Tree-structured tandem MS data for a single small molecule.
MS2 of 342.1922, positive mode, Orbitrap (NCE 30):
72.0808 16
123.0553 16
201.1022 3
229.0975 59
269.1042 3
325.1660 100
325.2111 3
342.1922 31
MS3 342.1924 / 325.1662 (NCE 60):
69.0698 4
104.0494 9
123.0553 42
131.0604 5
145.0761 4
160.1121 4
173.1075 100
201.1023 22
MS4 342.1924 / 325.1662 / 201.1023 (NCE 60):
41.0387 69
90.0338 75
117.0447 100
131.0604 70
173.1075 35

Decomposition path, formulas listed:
C18H24N5O2+, minus H3N gives C18H21N4O2+, minus C6H8N2O gives C12H13N2O+
{"adduct": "[M+H]+", "formula": "C18H23N5O2", "smiles": "NC(=O)c1ccc(NC(=O)c2cc(C)nn2C)cc1N1CCCCC1"}
